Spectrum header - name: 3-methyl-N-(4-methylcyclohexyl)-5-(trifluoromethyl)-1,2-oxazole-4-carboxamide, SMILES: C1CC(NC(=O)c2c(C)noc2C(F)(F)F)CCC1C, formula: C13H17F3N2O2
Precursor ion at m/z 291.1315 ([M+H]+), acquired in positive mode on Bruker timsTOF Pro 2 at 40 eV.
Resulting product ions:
>30% at m/z 128.0146.
5-30% at m/z 82.0293 97.1017 125.0348 175.0324 178.0113 195.0383.
Ion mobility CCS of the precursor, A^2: 160.9
